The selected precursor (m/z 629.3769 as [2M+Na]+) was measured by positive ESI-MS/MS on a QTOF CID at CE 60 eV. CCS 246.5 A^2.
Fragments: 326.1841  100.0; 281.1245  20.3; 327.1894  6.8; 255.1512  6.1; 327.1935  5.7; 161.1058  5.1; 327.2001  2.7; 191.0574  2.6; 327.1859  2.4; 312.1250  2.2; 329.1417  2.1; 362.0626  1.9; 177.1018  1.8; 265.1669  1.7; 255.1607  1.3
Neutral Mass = 303.1947
Precursor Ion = C34H50N6NaO4+
Formula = C17H25N3O2
Rdbe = 7
Groups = amide; urea; benzene ring
Smiles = CCNC(=O)NC1(C(=O)NC(C)c2ccccc2)CCCC1
